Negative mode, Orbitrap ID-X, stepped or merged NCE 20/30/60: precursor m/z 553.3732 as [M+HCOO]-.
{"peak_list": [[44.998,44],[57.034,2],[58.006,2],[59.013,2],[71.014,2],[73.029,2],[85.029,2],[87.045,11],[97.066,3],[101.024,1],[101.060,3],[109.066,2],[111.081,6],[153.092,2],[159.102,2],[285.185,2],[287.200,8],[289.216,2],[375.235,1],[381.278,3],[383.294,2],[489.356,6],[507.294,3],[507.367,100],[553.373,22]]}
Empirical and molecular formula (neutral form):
C30H52O6
Biosynthetic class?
Terpenoids / Triterpenoids / Lanostane, Tirucallane and Euphane triterpenoids
Proper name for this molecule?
Fasciculol C
Report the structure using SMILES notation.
CC(C)(O)C(O)CCC(CO)C1CCC2(C)C3=C(CC(O)C12C)C1(C)CC(O)C(O)C(C)(C)C1CC3
Genus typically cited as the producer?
Psilocybe
